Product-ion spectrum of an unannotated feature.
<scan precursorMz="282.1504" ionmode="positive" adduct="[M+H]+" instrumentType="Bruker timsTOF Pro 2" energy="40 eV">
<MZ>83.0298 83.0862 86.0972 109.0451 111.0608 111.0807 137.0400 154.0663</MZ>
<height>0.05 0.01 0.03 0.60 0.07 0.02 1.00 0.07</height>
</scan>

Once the [M+H]+ adduct is accounted for, M = 282.1504 - 1.0073 = 281.1431 Da.
We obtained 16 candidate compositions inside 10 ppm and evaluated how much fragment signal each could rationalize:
C8H20FN7OS -1.0 ppm, 10%
C15H20FNO3 +1.4 ppm, 100%
C18H19NO2 +5.5 ppm, 61%
C8H17F2N7O2 +6.9 ppm, 10%
C13H17F2N5 -7.4 ppm, 42%
Alternative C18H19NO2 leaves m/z 109.0451 unexplained; C15H20FNO3 annotates it as C7H6F+.
C15H20FNO3 was retained as the molecular formula: +1.4 ppm, RDBE 6, best fragment agreement.
Product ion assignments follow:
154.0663 C8H9FNO+, loss of C7H12O2
137.0400 C8H6FO+, loss of C7H15NO2
111.0608 C7H8F+, loss of C8H13NO3
109.0451 C7H6F+, loss of C8H15NO3; fluorobenzyl
Fragment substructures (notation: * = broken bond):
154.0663 *NC(=O)c1ccc(F)cc1C
137.0400 *C(=O)c1ccc(F)cc1C
111.0608 *c1ccc(F)cc1C
109.0451 *c1ccc(F)cc1C
The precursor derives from 3-ethyl-3-[(4-fluoro-2-methylphenyl)formamido]pentanoic acid (C15H20FNO3), SMILES C(=O)(NC(CC)(CC)CC(=O)O)c1ccc(F)cc1C.
